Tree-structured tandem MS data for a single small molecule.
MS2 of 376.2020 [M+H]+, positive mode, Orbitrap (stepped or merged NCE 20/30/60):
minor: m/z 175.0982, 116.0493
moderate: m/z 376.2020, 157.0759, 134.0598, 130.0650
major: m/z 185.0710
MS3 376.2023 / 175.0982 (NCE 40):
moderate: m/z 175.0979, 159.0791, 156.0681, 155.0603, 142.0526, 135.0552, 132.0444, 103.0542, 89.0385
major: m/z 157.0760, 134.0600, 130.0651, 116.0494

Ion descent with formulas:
C23H26N3O2+, minus C12H13N2O gives C11H13NO+
Question: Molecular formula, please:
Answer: C23H25N3O2
Question: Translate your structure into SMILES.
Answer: Cc1ccn(-c2ccc(C(=O)N3CCC(COc4ccccc4)CC3)cc2)n1
Question: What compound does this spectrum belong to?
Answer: 1-[4-(3-methyl-1H-pyrazol-1-yl)benzoyl]-4-(phenoxymethyl)piperidine
